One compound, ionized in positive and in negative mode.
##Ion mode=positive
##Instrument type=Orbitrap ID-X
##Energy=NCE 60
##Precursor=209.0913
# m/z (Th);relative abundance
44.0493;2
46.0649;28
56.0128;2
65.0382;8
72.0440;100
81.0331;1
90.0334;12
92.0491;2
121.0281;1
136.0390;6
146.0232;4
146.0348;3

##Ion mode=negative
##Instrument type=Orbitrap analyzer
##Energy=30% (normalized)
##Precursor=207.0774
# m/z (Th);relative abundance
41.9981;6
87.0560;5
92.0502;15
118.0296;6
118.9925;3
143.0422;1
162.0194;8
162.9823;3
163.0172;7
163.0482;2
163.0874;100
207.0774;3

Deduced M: 208.0840 from 209.0913 as [M+H]+, 208.0847 from 207.0774 as [M-H]-.
FORMULA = C10H12N2O3
FRAGMENTS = from the [M+H]+ precursor, 146.0232 C8H4NO2+, 136.0390 C7H6NO2+, 90.0334 C6H4N+, 72.0440 C3H6NO+, 46.0649 C2H8N+
SMILES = CN(C)C(=O)Nc1cccc(C(=O)O)c1
